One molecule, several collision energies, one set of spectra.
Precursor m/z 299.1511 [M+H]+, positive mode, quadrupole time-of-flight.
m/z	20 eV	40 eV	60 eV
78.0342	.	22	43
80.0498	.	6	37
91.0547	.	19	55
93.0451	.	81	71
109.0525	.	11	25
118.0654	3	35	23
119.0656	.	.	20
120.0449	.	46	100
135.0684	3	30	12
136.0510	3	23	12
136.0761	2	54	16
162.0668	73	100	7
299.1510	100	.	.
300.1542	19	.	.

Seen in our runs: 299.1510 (C16H19N4O2+) tops the low-energy scan, 120.0449 (C7H6NO+) tops the high-energy scan.
Fragments: 162.0668 C8H8N3O+, 136.0761 C8H10NO+, 136.0510 C6H6N3O+, 120.0449 C7H6NO+, 118.0654 C8H8N+, 91.0547 C7H7+, 80.0498 C5H6N+, 78.0342 C5H4N+
Formula: C16H18N4O2
Smiles: N(CCn1nc2ccccn2c1=O)c1ccccc1OCC
Name: 2-{2-[(2-ethoxyphenyl)amino]ethyl}-2H,3H-[1,2,4]triazolo[4,3-a]pyridin-3-one
